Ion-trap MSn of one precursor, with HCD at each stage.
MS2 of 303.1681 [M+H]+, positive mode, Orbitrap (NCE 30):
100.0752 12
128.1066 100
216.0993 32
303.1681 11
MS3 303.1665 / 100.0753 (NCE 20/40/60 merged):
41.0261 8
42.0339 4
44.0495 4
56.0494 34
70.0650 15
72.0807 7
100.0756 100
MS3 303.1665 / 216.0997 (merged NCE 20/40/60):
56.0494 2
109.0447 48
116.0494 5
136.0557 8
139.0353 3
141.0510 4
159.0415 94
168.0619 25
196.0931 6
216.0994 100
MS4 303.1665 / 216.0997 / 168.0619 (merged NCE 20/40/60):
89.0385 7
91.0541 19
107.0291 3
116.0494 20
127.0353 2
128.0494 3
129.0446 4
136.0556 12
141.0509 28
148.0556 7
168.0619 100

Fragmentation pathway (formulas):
C15H22F3N2O+, minus C10H12F3N gives C5H10NO+
C15H22F3N2O+, minus C4H9NO gives C11H13F3N+, minus C2H5F gives C9H8F2N+
1. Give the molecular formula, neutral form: C15H21F3N2O
2. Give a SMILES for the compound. FC(F)(F)c1ccccc1CNCCCN1CCOCC1
